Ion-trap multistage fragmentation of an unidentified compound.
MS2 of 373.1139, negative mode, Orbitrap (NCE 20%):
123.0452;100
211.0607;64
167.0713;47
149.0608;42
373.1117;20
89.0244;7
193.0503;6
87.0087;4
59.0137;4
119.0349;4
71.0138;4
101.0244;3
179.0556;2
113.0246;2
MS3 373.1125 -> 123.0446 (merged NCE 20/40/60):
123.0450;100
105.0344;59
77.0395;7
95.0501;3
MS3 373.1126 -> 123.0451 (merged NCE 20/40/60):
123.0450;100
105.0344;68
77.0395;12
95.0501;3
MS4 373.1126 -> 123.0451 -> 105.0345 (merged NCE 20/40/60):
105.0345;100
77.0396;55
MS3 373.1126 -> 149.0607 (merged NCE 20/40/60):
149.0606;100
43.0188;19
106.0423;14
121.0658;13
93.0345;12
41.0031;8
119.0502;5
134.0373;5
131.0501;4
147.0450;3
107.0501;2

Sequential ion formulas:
C16H21O10- -(C9H14O8)-> C7H7O2- -(H2O)-> C7H5O-
C16H21O10- -(C7H12O8)-> C9H9O2-
{"adduct": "[M-H]-", "formula": "C16H22O10", "np_class": "Terpenoids > Monoterpenoids > Iridoids monoterpenoids", "smiles": "O=C(O)C1=COC(OC2OC(CO)C(O)C(O)C2O)C2C(CO)=CCC12", "name": "Geniposidic acid"}
